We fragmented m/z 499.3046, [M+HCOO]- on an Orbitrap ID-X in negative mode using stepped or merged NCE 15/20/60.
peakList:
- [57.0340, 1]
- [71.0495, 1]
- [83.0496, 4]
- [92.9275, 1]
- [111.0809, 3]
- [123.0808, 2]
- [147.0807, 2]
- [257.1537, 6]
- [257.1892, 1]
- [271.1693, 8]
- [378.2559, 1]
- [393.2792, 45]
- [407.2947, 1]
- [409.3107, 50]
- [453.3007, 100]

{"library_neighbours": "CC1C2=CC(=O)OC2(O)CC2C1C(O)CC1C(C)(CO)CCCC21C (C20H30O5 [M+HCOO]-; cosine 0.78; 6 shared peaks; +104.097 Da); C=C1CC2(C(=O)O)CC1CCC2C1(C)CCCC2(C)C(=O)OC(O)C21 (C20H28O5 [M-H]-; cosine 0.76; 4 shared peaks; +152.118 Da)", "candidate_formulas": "C24H48ClFO2S (+3.6 ppm), C29H42O4 (-4.2 ppm), C20H38F4N6O (+4.6 ppm), C21H44ClFN4O3 (-4.8 ppm); 31 CHNOPSFCl formulas within 5 ppm", "formula": "C29H42O4", "np_class": "Terpenoids / Steroids", "smiles": "C=C(CCC(C)C1CCC2C3=C(C(=O)CC21C)C1(C)CCC(=O)C(C)C1CC3)C(C)C(=O)O", "name": "Antcin A"}
